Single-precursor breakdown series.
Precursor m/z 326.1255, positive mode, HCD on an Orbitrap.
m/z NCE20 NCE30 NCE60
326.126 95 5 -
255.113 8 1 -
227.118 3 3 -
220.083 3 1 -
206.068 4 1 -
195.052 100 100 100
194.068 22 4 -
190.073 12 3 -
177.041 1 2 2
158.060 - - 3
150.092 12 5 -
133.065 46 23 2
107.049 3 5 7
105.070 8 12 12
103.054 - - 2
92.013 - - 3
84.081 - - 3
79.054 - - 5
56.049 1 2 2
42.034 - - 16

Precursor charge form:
[M+H]+
Note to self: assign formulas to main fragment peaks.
194.068 C7H8N5O2+, 190.073 C8H8N5O+, 150.092 C9H12NO+, 133.065 C9H9O+, 105.070 C8H9+, 42.034 C2H4N+
Which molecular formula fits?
C16H15N5O3
Which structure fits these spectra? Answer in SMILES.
Cn1cnc2c(C(=O)N3CC(Oc4ccccc4)C3)[nH]nc2c1=O
